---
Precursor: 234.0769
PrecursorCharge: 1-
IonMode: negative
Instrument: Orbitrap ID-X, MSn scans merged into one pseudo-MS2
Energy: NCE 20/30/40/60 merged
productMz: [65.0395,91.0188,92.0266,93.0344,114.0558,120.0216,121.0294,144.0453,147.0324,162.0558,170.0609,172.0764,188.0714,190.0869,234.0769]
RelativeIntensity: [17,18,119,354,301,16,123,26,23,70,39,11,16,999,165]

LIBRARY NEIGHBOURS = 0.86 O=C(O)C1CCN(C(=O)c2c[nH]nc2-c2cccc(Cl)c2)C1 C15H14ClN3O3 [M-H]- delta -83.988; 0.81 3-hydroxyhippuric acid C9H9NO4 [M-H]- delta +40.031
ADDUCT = [M-H]-
NEUTRAL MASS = 235.0845
CANDIDATE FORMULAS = C10H15F2NOS (-0.3 ppm), C12H13NO4 (-1.2 ppm), C7H14ClN5O2 (+2.4 ppm), C6H14N5O3P (+3.2 ppm), C7H13F4NO3 (+4.3 ppm); 6 CHNOPSFCl formulas within 5 ppm
FORMULA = C12H13NO4
FRAGMENTS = 190.0869 C11H12NO2-; 121.0294 C7H5O2-; 114.0558 C5H8NO2-; 93.0344 C6H5O-; 92.0266 C6H4O-
NEUTRAL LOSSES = CO2 (carbon dioxide) to 190.0869
SMILES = O=C(O)C1CCCN1C(=O)c1ccccc1O
NAME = 1-(2-hydroxybenzoyl)pyrrolidine-2-carboxylic acid
